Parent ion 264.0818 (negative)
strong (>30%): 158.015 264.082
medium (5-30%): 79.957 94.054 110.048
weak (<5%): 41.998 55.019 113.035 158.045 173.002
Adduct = [M-H]-
Formula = C12H15N3O2S
Precursor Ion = C12H14N3O2S-
Smiles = Cc1n[nH]c(C)c1S(=O)(=O)N(C)c1ccccc1
Instrument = Orbitrap ID-X
Collision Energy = stepped or merged NCE 20/30/60
